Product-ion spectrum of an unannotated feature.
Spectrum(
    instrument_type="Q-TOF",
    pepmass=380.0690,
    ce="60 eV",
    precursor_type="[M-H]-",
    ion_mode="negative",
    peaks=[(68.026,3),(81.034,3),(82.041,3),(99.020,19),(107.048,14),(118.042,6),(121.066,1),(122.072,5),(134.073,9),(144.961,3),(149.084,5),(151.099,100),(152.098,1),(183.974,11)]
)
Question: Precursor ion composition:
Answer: C16H16Cl2N5O2-
Question: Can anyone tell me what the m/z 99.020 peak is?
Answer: C3H3N2O2-
Question: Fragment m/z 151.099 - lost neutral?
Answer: C9H5Cl2NO2
Question: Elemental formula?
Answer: C16H17Cl2N5O2
Question: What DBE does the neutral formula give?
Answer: 10
Question: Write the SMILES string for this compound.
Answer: O=C(NCC(=O)N1CCCCC1c1nc[nH]n1)c1ccc(Cl)c(Cl)c1
